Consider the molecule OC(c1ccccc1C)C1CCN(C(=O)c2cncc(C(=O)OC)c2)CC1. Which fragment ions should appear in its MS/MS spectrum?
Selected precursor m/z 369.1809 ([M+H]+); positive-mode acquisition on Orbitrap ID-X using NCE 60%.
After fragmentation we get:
80.049 / 65 <C5H6N+>, 105.070 / 20 <C8H9+>, 108.044 / 42 <C6H6NO+>, 143.085 / 26 <C11H11+>, 154.050 / 34, 164.034 / 28 <C8H6NO3+>, 166.050 / 100 <C8H8NO3+>, 186.128 / 21 <C13H16N+>
